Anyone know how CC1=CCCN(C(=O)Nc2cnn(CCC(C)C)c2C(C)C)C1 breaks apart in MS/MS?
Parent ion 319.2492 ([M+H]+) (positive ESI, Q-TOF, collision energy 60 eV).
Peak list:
79.0553|4.5 C6H7+
81.0706|6.7 C6H9+
82.0410|5.7
110.0356|100.0
137.0586|2.0
152.0829|33.7 C7H10N3O+
180.1143|3.5 C9H14N3O+
